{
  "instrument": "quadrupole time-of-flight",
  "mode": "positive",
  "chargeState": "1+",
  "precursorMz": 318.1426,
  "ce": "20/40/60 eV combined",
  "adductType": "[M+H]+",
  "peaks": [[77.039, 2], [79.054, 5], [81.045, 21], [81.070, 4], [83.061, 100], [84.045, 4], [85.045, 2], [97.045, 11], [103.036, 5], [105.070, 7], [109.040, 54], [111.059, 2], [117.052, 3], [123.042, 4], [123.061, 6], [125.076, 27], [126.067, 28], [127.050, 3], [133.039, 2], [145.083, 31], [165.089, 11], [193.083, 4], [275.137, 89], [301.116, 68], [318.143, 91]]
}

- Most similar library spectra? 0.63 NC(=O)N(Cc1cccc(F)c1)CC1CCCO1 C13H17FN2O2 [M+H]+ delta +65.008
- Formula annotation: C14H18F3N3O2
- Which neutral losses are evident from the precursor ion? H3N (ammonia) to 301.116; CHNO (isocyanic acid) to 275.137
- Molecular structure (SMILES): c1(C(N)=O)cc(NC(=O)CC2CCC(C(F)(F)F)CC2)c[nH]1
